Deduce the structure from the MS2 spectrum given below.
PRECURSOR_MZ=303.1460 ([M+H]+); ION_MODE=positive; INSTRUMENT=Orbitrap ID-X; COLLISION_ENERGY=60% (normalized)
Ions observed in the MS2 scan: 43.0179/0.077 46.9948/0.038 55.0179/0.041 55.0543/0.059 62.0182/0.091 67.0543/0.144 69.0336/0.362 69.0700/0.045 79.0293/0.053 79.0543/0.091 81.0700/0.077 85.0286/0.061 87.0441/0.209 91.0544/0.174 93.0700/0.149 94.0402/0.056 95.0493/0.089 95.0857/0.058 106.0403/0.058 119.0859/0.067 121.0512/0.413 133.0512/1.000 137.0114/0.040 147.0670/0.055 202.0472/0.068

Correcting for [M+H]+, the parent compound comes out at 303.1460 - 1.0073 = 302.1387 Da.
We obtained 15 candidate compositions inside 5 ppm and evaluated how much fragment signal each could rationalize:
C12H19FN4O4 -1.0 ppm, 65%
C15H18N4O3 +2.8 ppm, 94%
C13H20F2N4S +3.5 ppm, 75%
C15H26O2S2 +4.3 ppm, 51%
m/z 69.0336 fits C4H5O+ from C15H18N4O3 but has no sub-formula in C13H20F2N4S.
Selected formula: C15H18N4O3 (error +2.8 ppm, RDBE 9).
Sub-formulas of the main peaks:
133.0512 C6H5N4+, loss of C9H14O3
121.0512 C5H5N4+, loss of C10H14O3
91.0544 C7H7+, loss of C8H12N4O3
87.0441 C4H7O2+, loss of C11H12N4O
69.0336 C4H5O+, loss of C11H14N4O2
Note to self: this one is N#Cc1cncnc1N1CCC(C2CCC(C(=O)O)O2)CC1, C15H18N4O3.
